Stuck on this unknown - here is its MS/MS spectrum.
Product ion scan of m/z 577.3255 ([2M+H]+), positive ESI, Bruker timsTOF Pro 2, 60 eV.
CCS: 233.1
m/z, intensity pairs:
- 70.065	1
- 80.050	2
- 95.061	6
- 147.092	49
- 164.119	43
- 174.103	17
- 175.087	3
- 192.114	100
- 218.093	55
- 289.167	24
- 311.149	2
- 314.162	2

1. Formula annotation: C15H20N4O2
2. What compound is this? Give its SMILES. C=CC(C)NC(=O)NC1CCCN(c2cccnc2)C1=O
